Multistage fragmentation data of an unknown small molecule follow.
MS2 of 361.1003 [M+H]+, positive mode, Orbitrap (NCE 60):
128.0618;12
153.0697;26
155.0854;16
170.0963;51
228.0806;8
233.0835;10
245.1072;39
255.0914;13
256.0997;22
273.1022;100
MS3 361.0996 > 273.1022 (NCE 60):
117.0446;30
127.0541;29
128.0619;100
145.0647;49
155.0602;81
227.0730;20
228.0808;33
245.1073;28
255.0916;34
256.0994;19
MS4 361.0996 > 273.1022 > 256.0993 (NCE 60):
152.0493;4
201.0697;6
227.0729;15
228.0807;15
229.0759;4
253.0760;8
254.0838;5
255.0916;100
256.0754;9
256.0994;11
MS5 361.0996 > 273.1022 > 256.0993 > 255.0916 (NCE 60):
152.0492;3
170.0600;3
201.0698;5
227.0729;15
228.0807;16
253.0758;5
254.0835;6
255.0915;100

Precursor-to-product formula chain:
C21H17N2O2S+ -(C3H4OS)-> C18H13N2O+ -(HO)-> C18H12N2+ -(H)-> C18H11N2+
Formula	C21H16N2O2S
Smiles	CC1SC2(C(=O)Nc3ccccc32)N(c2ccc3ccccc3c2)C1=O
